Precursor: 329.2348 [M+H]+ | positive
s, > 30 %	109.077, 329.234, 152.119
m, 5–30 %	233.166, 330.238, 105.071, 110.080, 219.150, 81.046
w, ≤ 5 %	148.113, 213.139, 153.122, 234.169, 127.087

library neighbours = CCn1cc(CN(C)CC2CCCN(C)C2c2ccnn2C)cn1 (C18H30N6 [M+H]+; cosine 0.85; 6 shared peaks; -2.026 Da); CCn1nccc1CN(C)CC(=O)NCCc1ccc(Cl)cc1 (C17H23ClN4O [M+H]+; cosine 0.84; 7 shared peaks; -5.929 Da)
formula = C19H28N4O
fragments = 233.166 C14H21N2O+, 152.119 C8H14N3+, 109.077 C6H9N2+
rdbe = 8
groups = amide, tertiary amine, benzene ring, pyrazole
name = N-ethyl-2-{[(1-ethyl-1H-pyrazol-5-yl)methyl](methyl)amino}-N-[(3-methylphenyl)methyl]acetamide
smiles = N(C)(CC(=O)N(CC)Cc1cccc(C)c1)Cc1ccnn1CC
instrument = Bruker timsTOF Pro 2
collision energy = 20 eV
ccs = 181.0
